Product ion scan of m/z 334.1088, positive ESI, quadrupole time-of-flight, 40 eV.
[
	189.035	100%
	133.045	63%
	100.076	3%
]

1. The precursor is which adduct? [M+H]+
2. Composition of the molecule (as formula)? C17H16FNO5
3. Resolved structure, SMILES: O=C(NC1(C(=O)O)CCOCC1)c1ccc(-c2ccc(F)cc2)o1
